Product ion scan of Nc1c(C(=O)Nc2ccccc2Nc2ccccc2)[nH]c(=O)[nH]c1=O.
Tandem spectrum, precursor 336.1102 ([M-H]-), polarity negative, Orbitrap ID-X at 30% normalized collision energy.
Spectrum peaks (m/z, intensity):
41.9981 | 0.087 [CNO-]; 83.0246 | 0.066 [C3H3N2O-]; 117.0453 | 0.036 [C7H5N2-]; 126.0303 | 1.000 [C4H4N3O2-]; 142.0405 | 0.029; 152.0096 | 0.034 [C5H2N3O3-]; 209.0713 | 0.628 [C13H9N2O-]; 247.0984 | 0.027; 249.1137 | 0.053; 266.0927 | 0.078; 275.0932 | 0.264 [C16H11N4O-]; 293.1040 | 0.061 [C16H13N4O2-]; 318.0990 | 0.168 [C17H12N5O2-]; 336.1096 | 0.171 [C17H14N5O3-]
